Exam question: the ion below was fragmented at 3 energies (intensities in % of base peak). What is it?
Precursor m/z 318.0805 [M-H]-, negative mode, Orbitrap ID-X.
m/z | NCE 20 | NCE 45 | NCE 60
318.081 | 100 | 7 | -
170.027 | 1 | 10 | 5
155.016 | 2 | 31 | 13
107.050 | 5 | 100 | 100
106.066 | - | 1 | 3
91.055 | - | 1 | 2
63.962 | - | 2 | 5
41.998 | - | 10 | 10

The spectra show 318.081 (C16H16NO4S-) as the strongest signal at low energy, with 107.050 (C7H7O-) taking its place at high energy.
fragments	170.027 C7H8NO2S-, 155.016 C7H7O2S-, 107.050 C7H7O-, 41.998 CNO-
formula	C16H17NO4S
smiles	Cc1ccc(S(=O)(=O)NC(=O)COc2ccccc2C)cc1
